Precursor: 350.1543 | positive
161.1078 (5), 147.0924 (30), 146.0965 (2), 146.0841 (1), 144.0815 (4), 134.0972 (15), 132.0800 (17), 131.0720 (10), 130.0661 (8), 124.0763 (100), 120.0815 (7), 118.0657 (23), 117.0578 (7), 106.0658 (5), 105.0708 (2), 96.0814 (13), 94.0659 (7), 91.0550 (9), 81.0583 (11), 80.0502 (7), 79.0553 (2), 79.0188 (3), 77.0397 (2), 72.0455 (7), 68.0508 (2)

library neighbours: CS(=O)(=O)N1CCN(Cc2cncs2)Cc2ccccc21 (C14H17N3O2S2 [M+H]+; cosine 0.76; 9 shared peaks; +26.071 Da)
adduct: [M+H]+
candidate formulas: C17H23N3O3S (+2.9 ppm), C16H25ClFNO4 (+4.0 ppm), C16H26Cl2FN3 (-5.0 ppm); 60 CHNOPSFCl formulas within 10 ppm
formula: C17H23N3O3S
fragments: 147.0924 C9H11N2+, 134.0972 C9H12N+, 132.0800 C9H10N+, 124.0763 C7H10NO+, 118.0657 C8H8N+
smiles: CN1CCN(Cc2ccc(S(=O)(=O)N(C)C)o2)Cc2ccccc21
instrument: Bruker timsTOF Pro 2
collision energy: 60 eV
ccs: 175.8
